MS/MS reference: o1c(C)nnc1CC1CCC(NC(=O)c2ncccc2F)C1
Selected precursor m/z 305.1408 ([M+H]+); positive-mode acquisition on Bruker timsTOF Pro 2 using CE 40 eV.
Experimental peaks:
Strong, above 30% of base peak at m/z 96.025 [C5H3FN+], 99.056 [C4H7N2O+], 124.020 [C6H3FNO+], 165.103 [C9H13N2O+].
Medium, 5-30% at m/z 67.055 [C5H7+], 81.071 [C6H9+], 123.036 [C6H4FN2+], 141.046 [C6H6FN2O+].
